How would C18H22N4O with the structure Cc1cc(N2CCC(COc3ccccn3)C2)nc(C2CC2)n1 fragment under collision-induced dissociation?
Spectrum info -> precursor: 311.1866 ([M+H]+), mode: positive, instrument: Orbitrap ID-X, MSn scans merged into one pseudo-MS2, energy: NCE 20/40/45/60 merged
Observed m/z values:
**large [30-100%]** 68.049 [C4H6N+]; 162.102 [C9H12N3+]; 216.150 [C13H18N3+]
**medium [5-30%]** 41.039 [C3H5+]; 42.034 [C2H4N+]; 54.034 [C3H4N+]; 66.034 [C4H4N+]; 92.049 [C6H6N+]; 133.076 [C8H9N2+]; 188.118 [C11H14N3+]; 311.187 [C18H23N4O+]
**small [0-5%]** 53.039 [C4H5+]; 67.054 [C5H7+]; 80.049 [C5H6N+]; 108.081 [C7H10N+]; 160.087 [C9H10N3+]
